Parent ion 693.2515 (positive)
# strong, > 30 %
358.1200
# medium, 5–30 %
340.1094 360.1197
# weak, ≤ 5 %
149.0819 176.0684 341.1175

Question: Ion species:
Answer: [2M+Na]+
Question: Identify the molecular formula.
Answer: C16H21N3O3S
Question: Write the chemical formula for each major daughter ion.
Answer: 176.0684 C8H11NNaO2+
Question: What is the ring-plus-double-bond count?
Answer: 8
Question: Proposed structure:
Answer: NC(=O)CSc1ccccc1NC(=O)CN1CCCCCC1=O
Question: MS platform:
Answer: Bruker timsTOF Pro 2
Question: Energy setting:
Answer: 60 eV
Question: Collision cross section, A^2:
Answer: 247.3
